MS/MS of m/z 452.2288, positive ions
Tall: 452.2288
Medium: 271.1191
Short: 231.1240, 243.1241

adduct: [M+H]+
neutral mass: 451.2220
formula: C24H29N5O4
precursor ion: C24H30N5O4+
fragments: 271.1191 C14H15N4O2+, 231.1240 C12H15N4O+
smiles: O=c1c2c(nc(-n3nc(C)cc3C)n1CC(=O)NCCc1ccc(OC)c(OC)c1)CCC2
instrument: Orbitrap ID-X
collision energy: NCE 20
